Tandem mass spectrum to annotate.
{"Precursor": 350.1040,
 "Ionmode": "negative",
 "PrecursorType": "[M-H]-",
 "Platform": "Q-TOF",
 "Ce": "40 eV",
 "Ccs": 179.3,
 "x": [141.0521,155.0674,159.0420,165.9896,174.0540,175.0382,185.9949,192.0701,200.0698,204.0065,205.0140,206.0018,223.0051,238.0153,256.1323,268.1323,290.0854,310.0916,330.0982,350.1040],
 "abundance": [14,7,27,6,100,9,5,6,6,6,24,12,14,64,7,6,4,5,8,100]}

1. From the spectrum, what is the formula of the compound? C15H20F3NO3S
2. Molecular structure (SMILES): Cc1ccc(S(=O)(=O)NC2CCC(CO)CC2)cc1C(F)(F)F
